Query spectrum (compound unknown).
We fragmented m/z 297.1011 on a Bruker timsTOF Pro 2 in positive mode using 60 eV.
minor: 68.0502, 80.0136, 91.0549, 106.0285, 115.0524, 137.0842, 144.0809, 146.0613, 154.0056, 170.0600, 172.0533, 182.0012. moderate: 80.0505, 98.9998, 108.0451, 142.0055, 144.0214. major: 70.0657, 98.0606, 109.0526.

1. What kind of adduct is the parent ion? [M+H]+
2. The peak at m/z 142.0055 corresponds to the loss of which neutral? C8H13NO2
3. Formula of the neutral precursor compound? C14H17ClN2O3
4. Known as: (2R)-N-(3-chloro-4-ethoxyphenyl)-6-oxopiperidine-2-carboxamide
5. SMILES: C(=O)(Nc1ccc(OCC)c(Cl)c1)C1CCCC(=O)N1
